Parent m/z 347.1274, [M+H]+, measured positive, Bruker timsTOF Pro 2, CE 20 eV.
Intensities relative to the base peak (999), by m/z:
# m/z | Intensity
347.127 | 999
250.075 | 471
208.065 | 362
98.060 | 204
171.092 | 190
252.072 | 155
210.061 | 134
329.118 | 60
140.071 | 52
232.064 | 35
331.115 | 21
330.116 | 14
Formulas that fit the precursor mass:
C10H19ClN10S (-0.6 ppm), C17H19ClN4O2 (+1.4 ppm), C13H25Cl2FN2O3 (-7.2 ppm); 88 CHNOPSFCl formulas within 10 ppm
What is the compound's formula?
C17H19ClN4O2
Main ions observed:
329.118 C17H18ClN4O+; 250.075 C12H13ClN3O+; 208.065 C10H11ClN3+; 140.071 C7H10NO2+; 98.060 C5H8NO+
What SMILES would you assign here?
Cc1c(NC(=O)CC2CCCC(=O)N2)cnn1-c1cccc(Cl)c1
